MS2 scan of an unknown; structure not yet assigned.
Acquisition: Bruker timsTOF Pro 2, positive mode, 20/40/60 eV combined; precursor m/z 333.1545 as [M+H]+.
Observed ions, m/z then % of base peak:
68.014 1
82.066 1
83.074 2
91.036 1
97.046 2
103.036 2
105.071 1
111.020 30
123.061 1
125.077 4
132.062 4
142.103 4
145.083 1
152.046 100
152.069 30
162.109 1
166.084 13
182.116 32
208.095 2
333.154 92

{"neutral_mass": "332.1460", "precursor_ion": "C14H20F3N4O2+", "fragments": "182.116 C8H15F3N+, 166.084 C7H11F3N+, 152.069 C6H9F3N+, 152.046 C6H6N3O2+, 142.103 C8H13FN+", "formula": "C14H19F3N4O2", "rdbe": "6", "groups": "methoxy; urea; piperidine; pyrimidine; trifluoromethyl", "smiles": "COc1cc(NC(=O)N2CCC(C(F)(F)F)C(C)(C)C2)ncn1"}
